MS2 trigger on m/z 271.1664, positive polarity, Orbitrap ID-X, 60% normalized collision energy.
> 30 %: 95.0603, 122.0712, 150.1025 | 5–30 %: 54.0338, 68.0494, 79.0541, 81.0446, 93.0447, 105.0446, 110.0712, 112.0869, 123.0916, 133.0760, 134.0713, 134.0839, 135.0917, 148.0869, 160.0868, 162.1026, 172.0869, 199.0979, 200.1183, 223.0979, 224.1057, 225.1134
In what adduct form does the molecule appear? [M+H]+. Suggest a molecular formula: C14H18N6. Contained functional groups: aniline nitrogen; pyrazole; pyrimidine. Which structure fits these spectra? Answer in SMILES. Cn1nc(N)c2c1CN(c1ncnc3c1CCCC3)C2.
